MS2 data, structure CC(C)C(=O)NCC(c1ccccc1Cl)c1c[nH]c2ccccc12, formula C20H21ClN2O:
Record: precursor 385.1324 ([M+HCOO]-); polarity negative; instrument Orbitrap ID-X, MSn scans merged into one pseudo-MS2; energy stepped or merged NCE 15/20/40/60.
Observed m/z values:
+++ [>30%] at m/z 339.127 [C20H20ClN2O-].
++ [5-30%] at m/z 44.998	86.060 [C4H8NO-]	157.076.
+ [<5%] at m/z 204.081	227.118 [C14H15N2O-].
